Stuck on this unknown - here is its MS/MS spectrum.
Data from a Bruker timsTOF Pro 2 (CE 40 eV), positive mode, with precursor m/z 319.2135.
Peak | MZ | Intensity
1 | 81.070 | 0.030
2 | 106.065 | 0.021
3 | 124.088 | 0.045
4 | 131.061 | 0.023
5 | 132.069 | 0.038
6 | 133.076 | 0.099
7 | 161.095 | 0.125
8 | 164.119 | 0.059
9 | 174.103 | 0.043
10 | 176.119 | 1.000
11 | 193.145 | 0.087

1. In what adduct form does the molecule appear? [M+H]+
2. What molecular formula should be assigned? C17H26N4O2
3. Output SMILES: CN(C)c1ccc(C2CCCN2C(=O)C2CCC(O)CC2)nn1
4. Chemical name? 4-{2-[6-(dimethylamino)pyridazin-3-yl]pyrrolidine-1-carbonyl}cyclohexan-1-ol
